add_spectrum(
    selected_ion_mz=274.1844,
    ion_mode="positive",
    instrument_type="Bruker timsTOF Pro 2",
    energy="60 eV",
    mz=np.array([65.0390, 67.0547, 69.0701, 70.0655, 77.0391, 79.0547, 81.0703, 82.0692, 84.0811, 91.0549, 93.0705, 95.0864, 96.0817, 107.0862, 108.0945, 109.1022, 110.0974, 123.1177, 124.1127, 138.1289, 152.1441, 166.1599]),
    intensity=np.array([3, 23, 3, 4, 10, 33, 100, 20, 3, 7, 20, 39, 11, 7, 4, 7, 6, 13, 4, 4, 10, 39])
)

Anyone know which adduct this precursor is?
[M+H]+
Monoisotopic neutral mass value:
273.1763
Precursor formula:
C14H28NO2S+
Can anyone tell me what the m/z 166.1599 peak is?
C11H20N+
Give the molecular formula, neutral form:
C14H27NO2S
Sum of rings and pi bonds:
2
Functional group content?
tertiary amine, pyrrolidine
Which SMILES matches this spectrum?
C12(CCC(C)CC1)CCN(CCS(=O)(=O)CC)C2
What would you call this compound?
2-[2-(ethanesulfonyl)ethyl]-8-methyl-2-azaspiro[4.5]decane
